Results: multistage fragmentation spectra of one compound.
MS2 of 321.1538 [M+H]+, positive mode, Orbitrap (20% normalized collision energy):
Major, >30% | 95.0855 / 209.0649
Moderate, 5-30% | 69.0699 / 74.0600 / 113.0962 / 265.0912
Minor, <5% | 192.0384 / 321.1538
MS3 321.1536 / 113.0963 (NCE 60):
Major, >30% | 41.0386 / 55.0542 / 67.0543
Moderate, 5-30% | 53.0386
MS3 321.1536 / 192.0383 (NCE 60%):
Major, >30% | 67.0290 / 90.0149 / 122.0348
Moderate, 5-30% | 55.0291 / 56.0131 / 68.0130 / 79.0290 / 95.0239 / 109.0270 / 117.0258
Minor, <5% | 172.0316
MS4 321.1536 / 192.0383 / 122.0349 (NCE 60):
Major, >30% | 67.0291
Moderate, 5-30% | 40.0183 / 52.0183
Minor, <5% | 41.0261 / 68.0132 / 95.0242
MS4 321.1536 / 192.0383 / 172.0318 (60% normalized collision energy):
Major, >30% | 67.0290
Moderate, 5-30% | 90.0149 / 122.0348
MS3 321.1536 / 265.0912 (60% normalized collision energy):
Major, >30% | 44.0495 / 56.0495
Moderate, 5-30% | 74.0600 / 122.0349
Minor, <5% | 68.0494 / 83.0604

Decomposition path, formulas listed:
C13H20F3N4O2+, minus C6H7F3N4O gives C7H13O+
C13H20F3N4O2+, minus C7H15NO gives C6H5F3N3O+, minus CHF3 gives C5H4N3O+
C13H20F3N4O2+, minus C7H15NO gives C6H5F3N3O+, minus FH gives C6H4F2N3O+
C13H20F3N4O2+, minus C4H8 gives C9H12F3N4O2+
Question: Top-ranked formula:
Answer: C13H19F3N4O2
Question: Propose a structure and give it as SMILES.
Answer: CC1(C)CC(NC(=O)Nc2cnn(CC(F)(F)F)c2)CCO1
